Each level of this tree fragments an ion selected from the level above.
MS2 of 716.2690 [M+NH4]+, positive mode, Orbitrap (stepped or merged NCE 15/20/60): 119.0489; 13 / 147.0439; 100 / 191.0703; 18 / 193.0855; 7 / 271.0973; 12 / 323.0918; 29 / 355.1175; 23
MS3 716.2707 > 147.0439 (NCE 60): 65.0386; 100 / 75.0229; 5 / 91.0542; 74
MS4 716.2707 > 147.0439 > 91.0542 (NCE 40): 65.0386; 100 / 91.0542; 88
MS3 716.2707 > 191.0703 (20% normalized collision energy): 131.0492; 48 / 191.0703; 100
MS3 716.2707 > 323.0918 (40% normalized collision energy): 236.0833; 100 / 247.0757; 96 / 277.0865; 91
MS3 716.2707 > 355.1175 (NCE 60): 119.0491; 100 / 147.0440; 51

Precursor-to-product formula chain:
C39H42NO12+ -(C30H35NO10)-> C9H7O2+ -(C2O2)-> C7H7+
C39H42NO12+ -(C28H31NO9)-> C11H11O3+
C39H42NO12+ -(C20H27NO7)-> C19H15O5+
C39H42NO12+ -(C19H23NO6)-> C20H19O6+
Elemental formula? C39H38O12. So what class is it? Lignans, neolignans and related compounds. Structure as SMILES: COc1cc(C(O)C(COC(=O)C=Cc2ccc(O)cc2)Oc2c(OC)cc(C=CCOC(=O)C=Cc3ccc(O)cc3)cc2OC)ccc1O. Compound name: Dadahol A. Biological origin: Artocarpus lacucha, Artocarpus dadah.
